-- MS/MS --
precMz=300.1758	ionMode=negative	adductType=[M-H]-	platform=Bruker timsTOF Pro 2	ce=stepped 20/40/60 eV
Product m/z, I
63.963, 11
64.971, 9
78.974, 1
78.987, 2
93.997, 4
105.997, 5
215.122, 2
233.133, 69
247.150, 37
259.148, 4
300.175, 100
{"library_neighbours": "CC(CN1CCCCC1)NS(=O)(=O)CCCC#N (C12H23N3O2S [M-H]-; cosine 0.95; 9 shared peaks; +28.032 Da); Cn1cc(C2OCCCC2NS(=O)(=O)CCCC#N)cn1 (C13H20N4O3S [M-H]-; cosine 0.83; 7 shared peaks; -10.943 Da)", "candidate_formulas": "C14H27N3O2S (+2.3 ppm), C16H28ClNO2 (+7.4 ppm), C15H28NO3P (+8.0 ppm); 13 CHNOPSFCl formulas within 10 ppm", "formula": "C14H27N3O2S", "rdbe": "3", "smiles": "CC1CC(C)CN(CC(C)NS(=O)(=O)CCCC#N)C1"}
